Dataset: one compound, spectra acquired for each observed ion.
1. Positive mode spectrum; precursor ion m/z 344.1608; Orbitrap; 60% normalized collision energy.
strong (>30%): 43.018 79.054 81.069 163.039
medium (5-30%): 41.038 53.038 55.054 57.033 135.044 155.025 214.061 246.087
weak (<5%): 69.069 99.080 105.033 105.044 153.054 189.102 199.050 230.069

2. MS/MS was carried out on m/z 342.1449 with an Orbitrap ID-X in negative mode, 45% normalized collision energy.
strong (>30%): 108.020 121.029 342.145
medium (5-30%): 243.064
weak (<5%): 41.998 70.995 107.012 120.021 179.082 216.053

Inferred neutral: 343.1535 from 344.1608 as [M+H]+, 343.1522 from 342.1449 as [M-H]-
So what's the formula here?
C18H21N3O4
Annotate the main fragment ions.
from the [M-H]- precursor, 179.082 C9H11N2O2-, 121.029 C7H5O2-, 108.020 C4H2N3O-, 107.012 C4HN3O-
Annotation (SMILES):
COC(=O)c1ccc(C(=O)Nc2cnn(CC3CCCCO3)c2)cc1
